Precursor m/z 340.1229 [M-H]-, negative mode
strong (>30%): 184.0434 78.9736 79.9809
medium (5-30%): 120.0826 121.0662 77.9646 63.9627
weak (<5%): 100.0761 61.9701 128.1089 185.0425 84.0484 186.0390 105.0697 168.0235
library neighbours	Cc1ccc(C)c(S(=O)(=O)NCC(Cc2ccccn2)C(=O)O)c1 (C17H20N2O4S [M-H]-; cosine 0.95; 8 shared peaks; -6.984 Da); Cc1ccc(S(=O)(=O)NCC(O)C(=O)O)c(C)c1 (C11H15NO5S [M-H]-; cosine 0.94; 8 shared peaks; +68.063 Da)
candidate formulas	C16H23NO5S (+1.4 ppm), C18H25Cl2NO (-3.4 ppm), C9H17F6N5O2 (+4.5 ppm), C16H20FNO6 (+7.9 ppm); 54 CHNOPSFCl formulas within 10 ppm
formula	C16H23NO5S
groups	carboxylic acid; alcohol; sulfonamide; benzene ring
smiles	C(CNS(=O)(=O)c1ccc(C)c(C(=O)O)c1C)CC1(O)CCC1
name	3-{[3-(1-hydroxycyclobutyl)propyl]sulfamoyl}-2,6-dimethylbenzoic acid
instrument	Bruker timsTOF Pro 2
collision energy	60 eV
ccs	172.6
